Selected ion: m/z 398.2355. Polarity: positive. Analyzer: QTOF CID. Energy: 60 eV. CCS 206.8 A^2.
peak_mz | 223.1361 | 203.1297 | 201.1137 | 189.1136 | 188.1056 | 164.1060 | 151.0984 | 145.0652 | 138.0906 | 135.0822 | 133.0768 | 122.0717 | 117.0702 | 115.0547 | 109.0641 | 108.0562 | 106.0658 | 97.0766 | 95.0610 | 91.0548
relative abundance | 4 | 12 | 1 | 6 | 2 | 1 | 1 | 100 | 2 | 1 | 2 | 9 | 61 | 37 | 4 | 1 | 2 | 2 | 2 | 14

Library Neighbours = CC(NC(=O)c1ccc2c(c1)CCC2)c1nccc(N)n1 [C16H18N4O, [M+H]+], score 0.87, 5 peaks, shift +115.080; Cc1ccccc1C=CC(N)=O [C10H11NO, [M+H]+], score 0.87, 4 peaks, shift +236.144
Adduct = [M+H]+
Formula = C22H28FN5O
Groups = amide, benzene ring, pyrrolidine, pyrimidine
Smiles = CN(CC1CC(F)CN1c1ccnc(N(C)C)n1)C(=O)c1ccc2c(c1)CCC2
